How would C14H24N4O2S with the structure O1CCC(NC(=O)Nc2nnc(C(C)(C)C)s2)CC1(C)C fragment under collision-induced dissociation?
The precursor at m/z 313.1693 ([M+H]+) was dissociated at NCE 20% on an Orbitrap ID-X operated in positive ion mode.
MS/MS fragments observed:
158.0742 (100, C6H12N3S+), 201.0801 (56, C7H13N4OS+), 130.1223 (45, C7H16NO+), 313.1692 (31, C14H25N4O2S+), 184.0537 (25, C7H10N3OS+), 95.0851 (15, C7H11+), 74.0597 (13, C3H8NO+), 257.1065 (11, C10H17N4O2S+), 113.0957 (5, C7H13O+)
